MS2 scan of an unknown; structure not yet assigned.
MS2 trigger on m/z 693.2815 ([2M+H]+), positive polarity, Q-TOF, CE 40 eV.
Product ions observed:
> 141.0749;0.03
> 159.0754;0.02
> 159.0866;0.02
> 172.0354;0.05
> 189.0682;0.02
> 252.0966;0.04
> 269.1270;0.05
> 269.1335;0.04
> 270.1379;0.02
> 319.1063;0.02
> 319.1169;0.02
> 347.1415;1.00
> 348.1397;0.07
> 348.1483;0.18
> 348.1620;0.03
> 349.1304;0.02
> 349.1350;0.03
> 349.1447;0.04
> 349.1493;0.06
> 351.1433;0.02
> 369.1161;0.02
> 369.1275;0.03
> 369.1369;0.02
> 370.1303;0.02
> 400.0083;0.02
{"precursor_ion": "C36H45N4O6S2+", "formula": "C18H22N2O3S", "rdbe": "9", "groups": "amide; benzene ring; pyridine", "smiles": "CCS(=O)C1CCCCC1NC(=O)c1cc2ccccc2c(=O)[nH]1"}
